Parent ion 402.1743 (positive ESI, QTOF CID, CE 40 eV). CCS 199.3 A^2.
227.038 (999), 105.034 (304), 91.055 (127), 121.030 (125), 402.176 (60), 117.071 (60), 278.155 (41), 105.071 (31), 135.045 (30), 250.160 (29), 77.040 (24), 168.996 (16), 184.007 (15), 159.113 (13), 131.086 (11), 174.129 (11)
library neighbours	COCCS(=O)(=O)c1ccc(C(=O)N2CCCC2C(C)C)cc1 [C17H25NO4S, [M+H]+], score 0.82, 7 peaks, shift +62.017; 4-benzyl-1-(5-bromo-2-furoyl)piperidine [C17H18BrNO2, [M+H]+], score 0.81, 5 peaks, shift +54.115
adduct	[M+H]+
formula	C22H27NO4S
smiles	COCCS(=O)(=O)c1ccc(C(=O)N2CCCC(C)(c3ccccc3)C2)cc1
